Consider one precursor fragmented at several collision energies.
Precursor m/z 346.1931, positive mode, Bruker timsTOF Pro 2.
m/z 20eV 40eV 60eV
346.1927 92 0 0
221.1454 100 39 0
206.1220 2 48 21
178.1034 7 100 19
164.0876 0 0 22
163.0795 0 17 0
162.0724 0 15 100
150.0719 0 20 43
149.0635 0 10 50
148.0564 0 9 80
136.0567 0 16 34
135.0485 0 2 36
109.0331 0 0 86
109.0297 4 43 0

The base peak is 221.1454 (C13H18FN2+) when the collision energy is low and 162.0724 (C10H9FN+) when it is high.
adduct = [M+H]+
formula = C19H24FN3O2
smiles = Cc1ccoc1C(=O)NC(C)c1cc(F)ccc1N1CCN(C)CC1
